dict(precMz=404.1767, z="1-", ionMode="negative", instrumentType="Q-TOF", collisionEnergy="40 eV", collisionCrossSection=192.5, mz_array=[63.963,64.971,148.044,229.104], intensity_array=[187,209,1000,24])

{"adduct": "[M-H]-", "neutral_mass": "405.1835", "formula": "C19H27N5O3S", "groups": "amide; sulfonamide; piperidine; pyrazole", "smiles": "Cn1ncc(C(=O)N2CCCC(S(=O)(=O)NC3CCCC3)C2)c1-n1cccc1", "name": "N-cyclopentyl-1-[1-methyl-5-(1H-pyrrol-1-yl)-1H-pyrazole-4-carbonyl]piperidine-3-sulfonamide"}
